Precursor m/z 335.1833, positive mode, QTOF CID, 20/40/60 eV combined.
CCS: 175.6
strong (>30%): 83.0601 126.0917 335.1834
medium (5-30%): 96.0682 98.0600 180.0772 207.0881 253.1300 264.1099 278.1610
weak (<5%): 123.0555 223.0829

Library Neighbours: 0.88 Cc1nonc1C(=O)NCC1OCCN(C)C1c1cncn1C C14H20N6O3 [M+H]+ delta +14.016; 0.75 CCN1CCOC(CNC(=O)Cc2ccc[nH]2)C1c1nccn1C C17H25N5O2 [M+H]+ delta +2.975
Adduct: [M+H]+
Candidate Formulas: C20H27FOS (-1.9 ppm), C15H22N6O3 (+2.0 ppm), C16H27FO6 (-9.4 ppm); 35 CHNOPSFCl formulas within 10 ppm
Formula: C15H22N6O3
Precursor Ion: C15H23N6O3+
Fragments: 264.1099 C11H14N5O3+, 126.0917 C7H12NO+, 83.0601 C4H7N2+
Smiles: CCN1CCOC(CNC(=O)c2nonc2C)C1c1cncn1C
